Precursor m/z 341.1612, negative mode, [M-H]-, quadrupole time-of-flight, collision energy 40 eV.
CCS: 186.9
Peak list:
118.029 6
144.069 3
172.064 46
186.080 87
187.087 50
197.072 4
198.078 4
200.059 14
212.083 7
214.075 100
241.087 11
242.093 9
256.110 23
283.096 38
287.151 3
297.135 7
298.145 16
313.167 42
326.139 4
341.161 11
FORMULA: C18H22N4O3
SMILES: COc1cccc(-c2nc(C(=O)N3CCCNC(=O)C3C)c(C)[nH]2)c1
